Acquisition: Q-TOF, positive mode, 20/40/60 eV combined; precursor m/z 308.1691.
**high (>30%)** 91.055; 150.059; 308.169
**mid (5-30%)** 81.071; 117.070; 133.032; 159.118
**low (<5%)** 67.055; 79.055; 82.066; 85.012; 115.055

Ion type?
[M+H]+
Proposed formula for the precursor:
C17H26NO2S+
Neutral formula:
C17H25NO2S
Key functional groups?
secondary amine, benzene ring
SMILES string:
O=S1(=O)CCCC1CNC1CCC(Cc2ccccc2)C1
What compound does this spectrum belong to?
2-{[(3-benzylcyclopentyl)amino]methyl}-1lambda6-thiolane-1,1-dione
